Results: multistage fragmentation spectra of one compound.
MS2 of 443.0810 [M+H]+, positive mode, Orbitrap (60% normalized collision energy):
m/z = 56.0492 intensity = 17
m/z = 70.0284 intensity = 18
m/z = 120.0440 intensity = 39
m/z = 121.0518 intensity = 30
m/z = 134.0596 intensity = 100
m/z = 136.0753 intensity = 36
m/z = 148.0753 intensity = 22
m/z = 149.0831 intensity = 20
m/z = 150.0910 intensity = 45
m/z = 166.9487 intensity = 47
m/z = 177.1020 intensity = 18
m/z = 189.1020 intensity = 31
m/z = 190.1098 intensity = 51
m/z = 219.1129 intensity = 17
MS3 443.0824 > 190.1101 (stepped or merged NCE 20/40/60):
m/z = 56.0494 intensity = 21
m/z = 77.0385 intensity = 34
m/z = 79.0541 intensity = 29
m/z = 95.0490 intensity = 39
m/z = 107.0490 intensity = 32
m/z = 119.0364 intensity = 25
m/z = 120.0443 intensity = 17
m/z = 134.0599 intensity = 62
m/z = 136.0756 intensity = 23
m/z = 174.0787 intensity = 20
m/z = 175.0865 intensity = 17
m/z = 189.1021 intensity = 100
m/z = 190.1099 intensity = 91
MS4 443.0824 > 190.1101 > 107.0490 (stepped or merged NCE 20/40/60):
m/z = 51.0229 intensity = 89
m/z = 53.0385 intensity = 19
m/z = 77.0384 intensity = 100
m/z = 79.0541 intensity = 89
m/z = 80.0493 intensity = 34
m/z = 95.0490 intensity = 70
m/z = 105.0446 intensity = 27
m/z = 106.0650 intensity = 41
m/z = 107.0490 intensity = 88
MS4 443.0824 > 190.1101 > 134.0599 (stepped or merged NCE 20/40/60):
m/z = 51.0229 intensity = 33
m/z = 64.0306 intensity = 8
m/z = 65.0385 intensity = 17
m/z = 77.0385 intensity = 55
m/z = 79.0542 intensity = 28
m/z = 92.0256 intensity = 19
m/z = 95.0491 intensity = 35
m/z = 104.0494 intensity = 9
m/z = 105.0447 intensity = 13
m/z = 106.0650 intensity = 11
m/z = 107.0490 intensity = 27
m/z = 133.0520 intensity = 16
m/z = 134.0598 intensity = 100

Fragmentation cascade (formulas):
C19H20BrN6O2+ -(C8H6BrN4O)-> C11H14N2O+ -(C4H7N2)-> C7H7O+
C19H20BrN6O2+ -(C8H6BrN4O)-> C11H14N2O+ -(C3H6N)-> C8H8NO+
formula: C19H19BrN6O2
smiles: COc1ccccc1N1CCN(C(=O)c2nnn(-c3ccc(Br)cc3)n2)CC1
